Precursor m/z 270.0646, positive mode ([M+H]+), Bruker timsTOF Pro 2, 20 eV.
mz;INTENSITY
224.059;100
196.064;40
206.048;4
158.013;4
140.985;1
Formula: C11H12ClN3O3
Fragments: 224.059 C10H11ClN3O+, 206.048 C10H9ClN3+, 196.064 C9H11ClN3+, 158.013 C5H5ClN3O+
Name: 1-(5-chloropyrimidine-4-amido)cyclopentane-1-carboxylic acid
Smiles: O=C(NC1(C(=O)O)CCCC1)c1ncncc1Cl
